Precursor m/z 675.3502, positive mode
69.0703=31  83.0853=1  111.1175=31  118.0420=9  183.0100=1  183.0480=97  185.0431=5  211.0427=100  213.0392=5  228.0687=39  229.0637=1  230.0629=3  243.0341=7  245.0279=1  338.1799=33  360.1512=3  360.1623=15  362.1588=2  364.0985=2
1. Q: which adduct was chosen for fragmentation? [2M+H]+
2. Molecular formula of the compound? C18H27NO3S
3. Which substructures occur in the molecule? amide, sulfone, benzene ring
4. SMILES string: c1cc(CC(=O)NC2CC(C)CC(C)C2)cc(S(=O)(=O)CC)c1
5. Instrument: Bruker timsTOF Pro 2
6. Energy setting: 60 eV
7. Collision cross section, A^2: 259.3
